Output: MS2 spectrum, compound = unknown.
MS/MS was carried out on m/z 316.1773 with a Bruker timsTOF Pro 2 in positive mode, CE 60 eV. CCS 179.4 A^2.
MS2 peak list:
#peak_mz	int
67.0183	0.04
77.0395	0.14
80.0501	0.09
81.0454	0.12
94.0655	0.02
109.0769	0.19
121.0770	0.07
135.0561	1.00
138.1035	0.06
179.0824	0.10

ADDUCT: [M+H]+
NEUTRAL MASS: 315.1695
PRECURSOR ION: C16H22N5O2+
FRAGMENTS: 135.0561 C7H7N2O+, 109.0769 C6H9N2+, 81.0454 C4H5N2+
FORMULA: C16H21N5O2
RDBE: 9
GROUPS: amide, pyrazole, pyrimidine
SMILES: Cc1cc(C)nc(CNC(=O)c2n[nH]c3c2CC(C)OC3C)n1
